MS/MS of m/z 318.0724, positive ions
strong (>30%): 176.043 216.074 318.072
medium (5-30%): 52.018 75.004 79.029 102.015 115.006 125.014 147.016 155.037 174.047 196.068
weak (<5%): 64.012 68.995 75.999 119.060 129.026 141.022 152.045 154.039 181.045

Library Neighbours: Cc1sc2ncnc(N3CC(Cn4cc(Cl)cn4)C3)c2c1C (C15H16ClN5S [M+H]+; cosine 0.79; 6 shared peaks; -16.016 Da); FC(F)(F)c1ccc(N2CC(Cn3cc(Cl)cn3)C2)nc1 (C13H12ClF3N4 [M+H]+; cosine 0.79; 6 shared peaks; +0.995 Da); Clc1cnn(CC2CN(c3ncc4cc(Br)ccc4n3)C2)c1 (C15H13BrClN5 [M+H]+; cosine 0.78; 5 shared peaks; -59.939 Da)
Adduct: [M+H]+
Formula: C12H11ClF3N5
Precursor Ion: C12H12ClF3N5+
Fragments: 216.074 C9H9F3N3+; 196.068 C9H8F2N3+; 176.043 C6H5F3N3+; 155.037 C7H8ClN2+; 147.016 C5H2F3N2+; 115.006 C4H4ClN2+; 79.029 C4H3N2+; 52.018 C3H2N+
Smiles: n1cnc(C(F)(F)F)cc1N1CC(Cn2cc(Cl)cn2)C1
Name: 4-{3-[(4-chloro-1H-pyrazol-1-yl)methyl]azetidin-1-yl}-6-(trifluoromethyl)pyrimidine
Instrument: Orbitrap ID-X, MSn scans merged into one pseudo-MS2
Collision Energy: stepped or merged NCE 20/40/45/60
